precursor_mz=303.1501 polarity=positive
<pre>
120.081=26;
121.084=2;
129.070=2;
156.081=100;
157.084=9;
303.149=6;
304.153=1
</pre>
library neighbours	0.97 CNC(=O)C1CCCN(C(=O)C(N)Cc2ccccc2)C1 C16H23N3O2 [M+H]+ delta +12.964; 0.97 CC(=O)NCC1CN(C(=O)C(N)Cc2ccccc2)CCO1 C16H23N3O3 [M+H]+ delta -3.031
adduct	[M+H]+
formula	C20H18N2O
fragments	156.081 C11H10N+, 120.081 C8H10N+
smiles	O=C(CNc1cccc2ccccc12)N1CCc2ccccc21
instrument	Bruker timsTOF Pro 2
collision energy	20 eV
